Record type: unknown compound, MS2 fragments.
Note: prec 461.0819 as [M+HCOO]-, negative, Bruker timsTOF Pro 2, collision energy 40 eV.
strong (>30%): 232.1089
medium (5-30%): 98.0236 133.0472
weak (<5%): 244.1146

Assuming [M+HCOO]-, what neutral mass results? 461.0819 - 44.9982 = 416.0837 Da.
The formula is C19H21BrN4O2 (-2.6 ppm, RDBE 11).
Breaking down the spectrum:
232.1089 C12H14N3O2-, loss of C8H8BrNO2
98.0236 C4H4NO2-, loss of C16H18BrN3O2
The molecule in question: 1-(2-bromophenyl)-N-(1-methyl-4,5,6,7-tetrahydro-1H-indazol-4-yl)-5-oxopyrrolidine-3-carboxamide (C19H21BrN4O2), SMILES Cn1ncc2c1CCCC2NC(=O)C1CC(=O)N(c2ccccc2Br)C1.
